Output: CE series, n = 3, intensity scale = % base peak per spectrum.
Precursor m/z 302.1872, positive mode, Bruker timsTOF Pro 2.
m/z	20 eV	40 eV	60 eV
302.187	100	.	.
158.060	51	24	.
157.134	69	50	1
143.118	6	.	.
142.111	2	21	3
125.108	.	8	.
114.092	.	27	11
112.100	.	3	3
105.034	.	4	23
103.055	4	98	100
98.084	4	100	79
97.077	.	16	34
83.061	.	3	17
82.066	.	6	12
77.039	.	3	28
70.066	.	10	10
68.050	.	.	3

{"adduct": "[M+H]+", "fragments": "158.060 C10H8NO+, 157.134 C8H17N2O+, 142.111 C7H14N2O+, 114.092 C6H12NO+, 98.084 C5H10N2+, 97.077 C5H9N2+, 83.061 C4H7N2+, 82.066 C5H8N+", "formula": "C17H23N3O2", "smiles": "COCCN1CCN(Cc2nc(-c3ccccc3)co2)CC1", "name": "1-(2-methoxyethyl)-4-[(4-phenyl-1,3-oxazol-2-yl)methyl]piperazine"}
